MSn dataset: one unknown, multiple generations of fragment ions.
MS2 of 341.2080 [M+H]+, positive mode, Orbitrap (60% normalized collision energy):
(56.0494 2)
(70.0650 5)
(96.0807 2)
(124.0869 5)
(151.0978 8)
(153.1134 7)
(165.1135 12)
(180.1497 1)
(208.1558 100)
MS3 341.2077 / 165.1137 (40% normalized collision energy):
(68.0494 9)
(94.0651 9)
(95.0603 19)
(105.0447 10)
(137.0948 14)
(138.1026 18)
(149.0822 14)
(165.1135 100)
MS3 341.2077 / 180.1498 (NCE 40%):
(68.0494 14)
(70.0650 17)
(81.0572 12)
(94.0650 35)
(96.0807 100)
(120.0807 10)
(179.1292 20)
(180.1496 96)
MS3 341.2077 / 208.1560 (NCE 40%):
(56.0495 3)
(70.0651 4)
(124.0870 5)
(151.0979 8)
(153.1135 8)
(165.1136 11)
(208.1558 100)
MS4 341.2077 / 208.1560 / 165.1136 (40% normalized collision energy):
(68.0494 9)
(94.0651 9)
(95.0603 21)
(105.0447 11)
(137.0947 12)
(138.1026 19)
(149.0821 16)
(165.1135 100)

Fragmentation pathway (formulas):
C18H25N6O+, minus C10H12N2O gives C8H13N4+
C18H25N6O+, minus C8H7NO gives C10H18N5+, minus C2H5N gives C8H13N4+
FORMULA: C18H24N6O
SMILES: Cc1cccc(NC(=O)N2CCN(c3cnnc(N(C)C)c3)CC2)c1
